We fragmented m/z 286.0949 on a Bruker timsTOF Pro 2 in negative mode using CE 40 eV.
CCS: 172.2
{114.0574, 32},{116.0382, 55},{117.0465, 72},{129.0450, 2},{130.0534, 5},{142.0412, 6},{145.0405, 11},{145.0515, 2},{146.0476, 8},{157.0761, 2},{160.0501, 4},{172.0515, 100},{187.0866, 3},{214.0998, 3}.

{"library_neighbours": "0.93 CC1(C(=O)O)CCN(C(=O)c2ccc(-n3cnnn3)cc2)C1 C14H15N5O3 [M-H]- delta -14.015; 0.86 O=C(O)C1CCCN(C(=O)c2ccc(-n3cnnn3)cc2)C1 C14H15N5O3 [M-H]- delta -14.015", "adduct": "[M-H]-", "formula": "C13H13N5O3", "precursor_ion": "C13H12N5O3-", "groups": "carboxylic acid, amide, benzene ring, pyrrolidine", "smiles": "O=C(O)C1CCN(C(=O)c2ccc(-n3cnnn3)cc2)C1", "name": "1-[4-(1H-1,2,3,4-tetrazol-1-yl)benzoyl]pyrrolidine-3-carboxylic acid"}
